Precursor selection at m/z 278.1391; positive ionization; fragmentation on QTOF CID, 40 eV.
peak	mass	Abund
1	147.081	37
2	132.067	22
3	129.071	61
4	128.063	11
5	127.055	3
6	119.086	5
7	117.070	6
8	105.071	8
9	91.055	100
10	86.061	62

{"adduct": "[M+H]+", "precursor_ion": "C15H20NO4+", "fragments": "147.081 C10H11O+, 132.067 C5H10NO3+, 129.071 C10H9+, 128.063 C10H8+, 117.070 C9H9+, 105.071 C8H9+, 91.055 C7H7+, 86.061 C4H8NO+", "formula": "C15H19NO4", "smiles": "O=C(O)C1COCCN1C(=O)CCCc1ccccc1"}
